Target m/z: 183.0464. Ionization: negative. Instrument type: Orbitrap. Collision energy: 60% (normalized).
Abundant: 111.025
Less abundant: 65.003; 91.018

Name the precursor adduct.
[M-H]-
Which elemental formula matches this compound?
C9H9FO3
Peak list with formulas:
91.018 C6H3O-
What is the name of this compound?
2-(2-fluorophenoxy)propanoic acid
Translate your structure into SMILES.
CC(Oc1ccccc1F)C(=O)O
